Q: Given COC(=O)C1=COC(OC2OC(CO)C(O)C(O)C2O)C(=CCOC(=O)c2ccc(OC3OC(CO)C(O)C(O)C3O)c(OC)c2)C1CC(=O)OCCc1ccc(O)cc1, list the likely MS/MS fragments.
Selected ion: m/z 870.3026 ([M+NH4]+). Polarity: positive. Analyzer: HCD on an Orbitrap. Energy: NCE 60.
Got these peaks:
65.038:5[C5H5+] 67.054:2[C5H7+] 77.038:7[C6H5+] 91.054:16[C7H7+] 93.070:17[C7H9+] 95.049:16[C6H7O+] 103.054:19[C8H7+] 108.020:4[C6H4O2+] 121.065:100[C8H9O+] 149.023:2[C8H5O3+] 151.039:61[C8H7O3+] 181.050:3[C9H9O4+]
